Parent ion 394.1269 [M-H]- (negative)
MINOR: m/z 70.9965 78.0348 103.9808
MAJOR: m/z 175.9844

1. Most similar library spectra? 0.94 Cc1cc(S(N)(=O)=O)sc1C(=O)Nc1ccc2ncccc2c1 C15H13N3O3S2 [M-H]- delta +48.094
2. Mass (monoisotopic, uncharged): 395.1337
3. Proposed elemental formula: C18H25N3O3S2
4. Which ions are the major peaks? 175.9844 C5H6NO2S2-
5. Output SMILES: CCc1ccc(C(CNC(=O)c2sc(S(N)(=O)=O)cc2C)N(C)C)cc1
6. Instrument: Bruker timsTOF Pro 2
7. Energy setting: 40 eV
8. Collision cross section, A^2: 196.1
